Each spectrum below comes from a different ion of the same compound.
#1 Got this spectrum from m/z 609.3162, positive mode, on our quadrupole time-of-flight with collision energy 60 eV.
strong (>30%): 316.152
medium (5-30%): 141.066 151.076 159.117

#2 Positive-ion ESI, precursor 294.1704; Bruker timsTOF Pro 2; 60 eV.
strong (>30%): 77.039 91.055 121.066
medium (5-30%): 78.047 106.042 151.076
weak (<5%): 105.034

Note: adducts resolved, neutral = 293.1635 from 609.3162 as [2M+Na]+, 293.1631 from 294.1704 as [M+H]+.
formula: C16H23NO4
fragments: from the [M+H]+ precursor, 121.066 C8H9O+; 106.042 C7H6O+; 91.055 C7H7+; 78.047 C6H6+; 77.039 C6H5+
smiles: COc1ccc(CNC(=O)C2CCCOC2C)c(OC)c1
